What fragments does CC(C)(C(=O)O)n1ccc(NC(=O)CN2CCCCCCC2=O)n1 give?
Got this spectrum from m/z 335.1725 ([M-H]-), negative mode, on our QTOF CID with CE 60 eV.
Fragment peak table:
dominant [over 30%]: 73.0405 [C2H5N2O-],82.0410 [C3H4N3-],108.0202 [C4H2N3O-]
intermediate [5 to 30%]: 81.0334 [C5H5O-],108.0267,155.1187 [C8H15N2O-],165.1036 [C9H13N2O-],183.1139 [C9H15N2O2-]
